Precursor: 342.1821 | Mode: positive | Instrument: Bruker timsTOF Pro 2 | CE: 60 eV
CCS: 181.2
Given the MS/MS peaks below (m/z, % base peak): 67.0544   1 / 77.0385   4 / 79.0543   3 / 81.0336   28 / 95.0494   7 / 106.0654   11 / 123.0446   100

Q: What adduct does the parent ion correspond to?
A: [M+H]+
Q: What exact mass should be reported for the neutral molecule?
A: 341.1739
Q: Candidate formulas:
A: C11H25ClFN7O2 (+1.7 ppm), C19H23N3O3 (+2.6 ppm), C13H25F2N3O5 (-4.1 ppm); 41 CHNOPSFCl formulas within 10 ppm
Q: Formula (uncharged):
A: C19H23N3O3
Q: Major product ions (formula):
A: 123.0446 C7H7O2+; 106.0654 C7H8N+; 81.0336 C5H5O+
Q: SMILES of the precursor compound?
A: CCc1ccnc(C(=O)N2CCN(C(=O)c3cc(C)oc3C)CC2)c1
